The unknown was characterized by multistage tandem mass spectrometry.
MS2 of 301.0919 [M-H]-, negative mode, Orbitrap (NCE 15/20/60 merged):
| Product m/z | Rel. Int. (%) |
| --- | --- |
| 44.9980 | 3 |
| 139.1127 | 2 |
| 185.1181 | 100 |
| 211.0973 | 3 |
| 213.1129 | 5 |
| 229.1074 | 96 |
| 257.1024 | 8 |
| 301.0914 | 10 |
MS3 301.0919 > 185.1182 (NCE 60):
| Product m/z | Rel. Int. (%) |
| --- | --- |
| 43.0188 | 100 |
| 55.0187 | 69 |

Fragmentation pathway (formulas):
C13H17O8- -(C3O5)-> C10H17O3-
- What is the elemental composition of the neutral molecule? C13H18O8
- Assign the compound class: Tetracarboxylic acids and derivatives
- 2D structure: C=C(C(=O)O)C(CCCCCCOC(=O)C(=O)O)C(=O)O
